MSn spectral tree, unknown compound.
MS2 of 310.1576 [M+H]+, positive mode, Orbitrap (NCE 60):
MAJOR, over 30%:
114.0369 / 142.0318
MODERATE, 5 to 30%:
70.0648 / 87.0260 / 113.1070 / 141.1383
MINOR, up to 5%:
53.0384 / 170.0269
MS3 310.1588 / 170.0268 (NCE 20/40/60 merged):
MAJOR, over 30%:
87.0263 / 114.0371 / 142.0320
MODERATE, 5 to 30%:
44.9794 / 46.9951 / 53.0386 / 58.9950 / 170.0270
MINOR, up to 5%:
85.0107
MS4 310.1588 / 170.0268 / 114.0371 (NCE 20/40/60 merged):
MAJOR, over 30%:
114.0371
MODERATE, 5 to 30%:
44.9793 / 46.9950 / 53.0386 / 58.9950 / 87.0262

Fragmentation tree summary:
C15H24N3O2S+, minus C8H16N2 gives C7H8NO2S+, minus C2O2 gives C5H8NS+
1. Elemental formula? C15H23N3O2S
2. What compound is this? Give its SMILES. O=c1sc(C)c(C)n1CC(=O)N1CCC(N2CCCC2)C1
3. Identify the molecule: 3-(2-{[1,3'-bipyrrolidin]-1'-yl}-2-oxoethyl)-4,5-dimethyl-2,3-dihydro-1,3-thiazol-2-one
